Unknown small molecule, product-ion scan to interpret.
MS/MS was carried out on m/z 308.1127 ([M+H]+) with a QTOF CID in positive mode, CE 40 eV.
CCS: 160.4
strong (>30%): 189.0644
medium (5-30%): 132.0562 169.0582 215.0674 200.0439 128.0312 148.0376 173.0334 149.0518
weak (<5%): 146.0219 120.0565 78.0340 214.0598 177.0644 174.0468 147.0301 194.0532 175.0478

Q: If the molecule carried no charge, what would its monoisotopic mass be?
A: 307.1045
Q: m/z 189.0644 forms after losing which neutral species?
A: C6H5N3
Q: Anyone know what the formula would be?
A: C14H12F3N5
Q: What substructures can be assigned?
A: aniline nitrogen, pyridine, trifluoromethyl
Q: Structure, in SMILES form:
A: C(c1nnc2ccccn12)N(C)c1ncccc1C(F)(F)F
